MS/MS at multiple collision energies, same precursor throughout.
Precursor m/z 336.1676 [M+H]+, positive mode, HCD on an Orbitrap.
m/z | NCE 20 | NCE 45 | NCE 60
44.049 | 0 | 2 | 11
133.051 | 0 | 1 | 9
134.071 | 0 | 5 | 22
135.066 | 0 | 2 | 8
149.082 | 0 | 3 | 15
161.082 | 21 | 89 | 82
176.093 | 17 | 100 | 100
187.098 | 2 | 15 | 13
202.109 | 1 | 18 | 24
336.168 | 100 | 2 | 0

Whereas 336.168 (C16H18N9+) is the most intense fragment under gentle conditions, 176.093 (C8H10N5+) prevails under harsh ones.
{"fragments": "202.109 C10H12N5+, 187.098 C10H11N4+, 176.093 C8H10N5+, 161.082 C8H9N4+, 149.082 C7H9N4+, 44.049 C2H6N+", "formula": "C16H17N9", "smiles": "n1cnc2c(ncn2C)c1N1CCN(c2ccn3nccc3n2)CC1", "name": "9-methyl-6-(4-{pyrazolo[1,5-a]pyrimidin-5-yl}piperazin-1-yl)-9H-purine"}
